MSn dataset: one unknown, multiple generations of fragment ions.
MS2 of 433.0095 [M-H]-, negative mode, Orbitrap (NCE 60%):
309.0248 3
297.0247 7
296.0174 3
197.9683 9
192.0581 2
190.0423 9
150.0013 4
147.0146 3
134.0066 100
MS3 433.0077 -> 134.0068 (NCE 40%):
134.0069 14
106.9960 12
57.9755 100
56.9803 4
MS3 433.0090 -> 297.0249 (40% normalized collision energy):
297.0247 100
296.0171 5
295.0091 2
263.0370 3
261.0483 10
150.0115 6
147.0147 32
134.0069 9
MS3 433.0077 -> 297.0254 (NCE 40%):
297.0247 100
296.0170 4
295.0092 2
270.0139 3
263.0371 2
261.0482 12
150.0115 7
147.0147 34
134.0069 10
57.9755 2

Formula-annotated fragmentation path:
C19H14ClN2O4S2- -(C12H10ClNO4S)-> C7H4NS-
1. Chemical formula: C19H15ClN2O4S2
2. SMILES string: O=C(O)CCCc1cc2cc(Cl)ccc2n1S(=O)(=O)c1ccc2ncsc2c1
3. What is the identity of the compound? Lanifibranor
